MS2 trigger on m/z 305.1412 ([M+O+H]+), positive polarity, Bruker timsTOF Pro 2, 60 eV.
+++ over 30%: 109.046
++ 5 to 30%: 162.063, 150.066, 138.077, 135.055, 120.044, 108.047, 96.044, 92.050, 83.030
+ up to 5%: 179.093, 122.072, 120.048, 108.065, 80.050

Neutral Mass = 288.1386
Formula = C15H17FN4O
Fragments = 150.066 C7H8N3O+; 135.055 C7H7N2O+; 120.044 C7H6NO+; 109.046 C7H6F+
Groups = tertiary amine; benzene ring; pyrrolidine; pyrimidine; aryl fluoride
Smiles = C1CN(Cc2cccc(F)c2)CC1c1cc(O)nc(N)n1
Name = 2-amino-6-{1-[(3-fluorophenyl)methyl]pyrrolidin-3-yl}pyrimidin-4-ol
